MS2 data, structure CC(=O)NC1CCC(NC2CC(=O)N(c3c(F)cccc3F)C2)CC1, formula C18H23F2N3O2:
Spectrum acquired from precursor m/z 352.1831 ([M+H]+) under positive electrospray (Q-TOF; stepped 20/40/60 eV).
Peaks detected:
large at m/z 81.0705 [C6H9+], 140.1075 [C8H14NO+].
medium at m/z 79.0548 [C6H7+], 98.0969 [C6H12N+], 171.0735 [C8H9F2N2+], 213.0838 [C10H11F2N2O+], 352.1840 [C18H24F2N3O2+].
small at m/z 154.0470 [C8H6F2N+], 196.0574 [C10H8F2NO+].
CCS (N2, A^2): 190.2
